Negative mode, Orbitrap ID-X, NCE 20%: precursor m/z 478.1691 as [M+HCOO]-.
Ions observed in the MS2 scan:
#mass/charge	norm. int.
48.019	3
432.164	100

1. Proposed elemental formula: C24H21F2N5O
2. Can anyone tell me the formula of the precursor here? C25H22F2N5O3-
3. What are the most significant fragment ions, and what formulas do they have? 432.164 C24H20F2N5O-
4. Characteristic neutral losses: CH2O2 (formic acid from the adduct) to 432.164
5. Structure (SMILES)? O=C(c1cc(F)ccc1F)N1CCC2(C1)Nc1cccnc1N=C2NCc1ccccc1
